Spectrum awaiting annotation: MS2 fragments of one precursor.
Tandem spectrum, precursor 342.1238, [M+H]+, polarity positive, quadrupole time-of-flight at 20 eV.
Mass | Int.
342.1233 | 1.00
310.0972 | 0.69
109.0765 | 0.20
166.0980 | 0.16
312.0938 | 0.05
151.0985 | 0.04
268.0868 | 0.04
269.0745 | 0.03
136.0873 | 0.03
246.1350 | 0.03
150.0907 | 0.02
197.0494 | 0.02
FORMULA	C13H19N5O4S
SMILES	o1nc(C)c(S(=O)(=O)NC2CCCn3nc(COC)nc32)c1C
